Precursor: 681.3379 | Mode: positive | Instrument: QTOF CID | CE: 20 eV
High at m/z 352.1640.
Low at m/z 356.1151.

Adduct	[2M+Na]+
Formula	C18H23N3O3
Fragments	352.1640 C18H23N3NaO3+
Rdbe	9
